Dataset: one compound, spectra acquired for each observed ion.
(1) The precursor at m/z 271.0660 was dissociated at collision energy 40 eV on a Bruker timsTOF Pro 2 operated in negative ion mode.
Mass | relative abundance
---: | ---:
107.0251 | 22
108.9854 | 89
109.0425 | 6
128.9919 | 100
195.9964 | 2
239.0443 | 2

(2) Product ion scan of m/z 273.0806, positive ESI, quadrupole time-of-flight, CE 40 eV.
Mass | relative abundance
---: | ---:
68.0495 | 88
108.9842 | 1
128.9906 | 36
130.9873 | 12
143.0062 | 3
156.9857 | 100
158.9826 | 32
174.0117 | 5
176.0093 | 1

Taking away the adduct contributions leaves 272.0733 from 271.0660 as [M-H]-, 272.0733 from 273.0806 as [M+H]+.
Q: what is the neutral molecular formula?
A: C12H14ClFN2O2
Q: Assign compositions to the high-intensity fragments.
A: from the [M-H]- precursor, 128.9919 C6H3ClF-, 108.9854 C6H2Cl-, 107.0251 C5H3N2O-
Q: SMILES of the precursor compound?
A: Clc1ccc(C(=O)NC2CNCC2OC)cc1F
Q: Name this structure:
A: 4-chloro-3-fluoro-N-(4-methoxypyrrolidin-3-yl)benzamide
